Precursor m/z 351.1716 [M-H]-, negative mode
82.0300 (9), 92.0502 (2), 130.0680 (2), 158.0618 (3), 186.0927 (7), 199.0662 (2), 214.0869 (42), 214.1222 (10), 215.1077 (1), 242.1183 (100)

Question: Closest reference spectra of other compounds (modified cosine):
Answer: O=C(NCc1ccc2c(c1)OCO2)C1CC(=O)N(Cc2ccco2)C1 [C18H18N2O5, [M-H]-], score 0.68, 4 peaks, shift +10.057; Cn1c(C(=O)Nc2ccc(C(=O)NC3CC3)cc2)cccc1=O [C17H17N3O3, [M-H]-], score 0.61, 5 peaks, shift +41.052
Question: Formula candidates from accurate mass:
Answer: C21H24N2O3 (+0.5 ppm), C18H25FN2O4 (-2.7 ppm), C16H30F2N2S2 (-8.4 ppm), C17H28N4S2 (+9.5 ppm); 47 CHNOPSFCl formulas within 10 ppm
Question: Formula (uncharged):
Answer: C21H24N2O3
Question: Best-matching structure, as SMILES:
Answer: O=C(NCC1(c2ccccc2)CCC1)C1CC(=O)N(Cc2ccco2)C1
Question: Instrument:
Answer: Bruker timsTOF Pro 2
Question: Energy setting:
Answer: 40 eV
Question: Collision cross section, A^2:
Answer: 191.1
